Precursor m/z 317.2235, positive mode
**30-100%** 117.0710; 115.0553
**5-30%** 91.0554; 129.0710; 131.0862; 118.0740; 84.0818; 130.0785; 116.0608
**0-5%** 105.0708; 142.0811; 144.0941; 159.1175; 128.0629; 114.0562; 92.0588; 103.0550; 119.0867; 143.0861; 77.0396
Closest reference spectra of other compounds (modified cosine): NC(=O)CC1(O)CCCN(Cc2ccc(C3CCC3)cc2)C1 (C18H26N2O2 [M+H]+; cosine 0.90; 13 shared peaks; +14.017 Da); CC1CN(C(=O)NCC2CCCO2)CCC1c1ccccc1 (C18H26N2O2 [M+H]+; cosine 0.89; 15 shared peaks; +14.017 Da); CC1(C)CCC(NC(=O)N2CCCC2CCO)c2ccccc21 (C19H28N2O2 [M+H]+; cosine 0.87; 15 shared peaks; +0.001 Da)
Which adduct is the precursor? [M+H]+
Possible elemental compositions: C12H28N8S (+1.5 ppm), C19H28N2O2 (+3.6 ppm), C9H26F2N8O2 (+4.9 ppm), C14H29ClN6 (+6.3 ppm); 13 CHNOPSFCl formulas within 10 ppm
What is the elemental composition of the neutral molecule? C19H28N2O2
Product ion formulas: 117.0710 C9H9+; 115.0553 C9H7+; 91.0554 C7H7+
Q: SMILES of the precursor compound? COC1CCN(C(=O)NC2CC(C(C)C)c3ccccc32)CC1
Chemical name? rac-4-methoxy-N-[(1R,3R)-3-(propan-2-yl)-2,3-dihydro-1H-inden-1-yl]piperidine-1-carboxamide
MS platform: Bruker timsTOF Pro 2
Energy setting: 60 eV
CCS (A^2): 180.2
